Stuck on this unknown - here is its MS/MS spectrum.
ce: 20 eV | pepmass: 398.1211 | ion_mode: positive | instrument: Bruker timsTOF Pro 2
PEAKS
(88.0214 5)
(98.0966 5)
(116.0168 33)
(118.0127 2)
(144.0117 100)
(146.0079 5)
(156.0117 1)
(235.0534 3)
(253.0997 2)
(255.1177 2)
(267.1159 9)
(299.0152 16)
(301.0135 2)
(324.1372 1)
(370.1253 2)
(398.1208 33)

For [M+H]+ the neutral molecule weighs 398.1211 - 1.0073 = 397.1138.
formula_candidates=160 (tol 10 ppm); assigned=C17H23N3O4S2; error=+2.1 ppm; rdbe=8
Formulas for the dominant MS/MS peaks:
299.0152 C11H11N2O4S2+, loss of C6H13N
267.1159 C13H19N2O2S+, loss of C4H5NO2S
235.0534 C11H11N2O2S+, loss of C6H13NO2S
144.0117 C5H6NO2S+, loss of C12H18N2O2S
116.0168 C4H6NOS+, loss of C13H18N2O3S
98.0966 C6H12N+, loss of C11H12N2O4S2
88.0214 C3H6NS+, loss of C14H18N2O4S
Candidate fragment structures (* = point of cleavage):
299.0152 *S(=O)(=O)c1ccc(NC(=O)CN2CSCC2=O)cc1
235.0534 *c1ccc(NC(=O)CN2CSCC2=O)cc1
144.0117 *C(=O)CN1CSCC1=O
116.0168 *CN1CSCC1=O
Matched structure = N-[4-(azepane-1-sulfonyl)phenyl]-2-(4-oxo-1,3-thiazolidin-3-yl)acetamide, C17H23N3O4S2, O=C(CN1CSCC1=O)Nc1ccc(S(=O)(=O)N2CCCCCC2)cc1
